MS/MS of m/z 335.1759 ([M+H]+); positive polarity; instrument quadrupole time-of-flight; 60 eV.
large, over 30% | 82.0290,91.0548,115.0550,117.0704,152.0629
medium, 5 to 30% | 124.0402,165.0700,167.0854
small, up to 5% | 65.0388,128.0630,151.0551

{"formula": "C21H22N2O2", "smiles": "Cc1noc(C)c1C(=O)NCCC(c1ccccc1)c1ccccc1"}
